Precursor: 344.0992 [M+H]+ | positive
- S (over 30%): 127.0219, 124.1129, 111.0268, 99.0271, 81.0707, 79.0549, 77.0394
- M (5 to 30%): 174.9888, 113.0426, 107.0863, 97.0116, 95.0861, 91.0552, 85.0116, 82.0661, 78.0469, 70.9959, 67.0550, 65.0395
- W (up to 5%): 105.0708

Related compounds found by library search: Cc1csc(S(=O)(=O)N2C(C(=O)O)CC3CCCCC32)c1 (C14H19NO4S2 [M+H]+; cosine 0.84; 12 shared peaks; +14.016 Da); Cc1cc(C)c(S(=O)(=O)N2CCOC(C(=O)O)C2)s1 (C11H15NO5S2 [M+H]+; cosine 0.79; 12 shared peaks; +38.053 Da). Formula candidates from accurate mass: C11H18FNO10 (+1.3 ppm), C15H21NO4S2 (+2.1 ppm), C11H21NO9S (-5.2 ppm), C15H18FNO5S (+8.6 ppm); 84 CHNOPSFCl formulas within 10 ppm. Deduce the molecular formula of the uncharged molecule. C15H21NO4S2. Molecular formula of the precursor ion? C15H22NO4S2+. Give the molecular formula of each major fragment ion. 111.0268 C6H7S+, 99.0271 C5H7S+, 81.0707 C6H9+, 79.0549 C6H7+, 77.0394 C6H5+. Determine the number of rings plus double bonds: 6. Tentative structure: Cc1cc(C)c(S(=O)(=O)N2C(C(=O)O)CC3CCCCC32)s1. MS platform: Bruker timsTOF Pro 2. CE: 60 eV. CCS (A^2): 169.8.
